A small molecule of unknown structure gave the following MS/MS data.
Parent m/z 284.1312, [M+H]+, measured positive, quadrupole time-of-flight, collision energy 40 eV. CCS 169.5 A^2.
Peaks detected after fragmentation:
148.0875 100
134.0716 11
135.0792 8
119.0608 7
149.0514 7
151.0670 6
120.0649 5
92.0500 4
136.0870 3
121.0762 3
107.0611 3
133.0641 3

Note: [M+H]+ assumed; M = 284.1312 - 1.0073 = 283.1239 Da.
Got 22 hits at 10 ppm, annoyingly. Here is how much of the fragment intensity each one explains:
C12H15F2N5O -1.9 ppm, 97%
C15H14FN5 +2.1 ppm, 97%
C14H19ClFN3 -4.3 ppm, 97%
Equal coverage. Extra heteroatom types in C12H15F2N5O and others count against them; C15H14FN5 stands (+2.1 ppm, RDBE 11).
Assigned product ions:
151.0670 C8H8FN2+, loss of C7H7N3
149.0514 C8H6FN2+, loss of C7H9N3
148.0875 C8H10N3+, loss of C7H5FN2
135.0792 C7H9N3+, loss of C8H6FN2
134.0716 C7H8N3+, loss of C8H7FN2
119.0608 C7H7N2+, loss of C8H8FN3
92.0500 C6H6N+, loss of C9H9FN4
Substructures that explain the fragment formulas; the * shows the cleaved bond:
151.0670 *Cc1nc2c(F)cccc2[nH]1
149.0514 *Cc1nc2c(F)cccc2[nH]1
148.0875 *CN1CCc2cncnc2C1
135.0792 *N1CCc2cncnc2C1
Everything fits c1(CN2CCc3cncnc3C2)nc2c(F)cccc2[nH]1, a C15H14FN5 molecule.
